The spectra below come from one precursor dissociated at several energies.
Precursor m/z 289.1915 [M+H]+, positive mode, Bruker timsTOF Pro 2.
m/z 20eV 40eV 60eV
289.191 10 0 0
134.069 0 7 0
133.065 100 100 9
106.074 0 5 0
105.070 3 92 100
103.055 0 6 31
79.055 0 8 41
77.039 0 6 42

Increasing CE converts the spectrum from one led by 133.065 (C9H9O+) to one led by 105.070 (C8H9+).
{"fragments": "133.065 C9H9O+; 105.070 C8H9+; 103.055 C8H7+; 79.055 C6H7+; 77.039 C6H5+", "formula": "C17H24N2O2", "smiles": "Cc1cccc(C)c1C(=O)N1CCCC(CC(N)=O)CC1"}
